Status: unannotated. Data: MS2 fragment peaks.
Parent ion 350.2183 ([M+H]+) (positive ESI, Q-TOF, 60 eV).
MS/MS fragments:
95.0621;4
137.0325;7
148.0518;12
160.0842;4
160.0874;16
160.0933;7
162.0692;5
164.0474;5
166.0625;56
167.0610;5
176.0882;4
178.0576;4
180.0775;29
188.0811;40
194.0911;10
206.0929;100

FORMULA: C17H27N5O3
SMILES: CCOC(=O)c1cnc(N2CCCN(CC(=O)N(C)C)CC2)nc1C
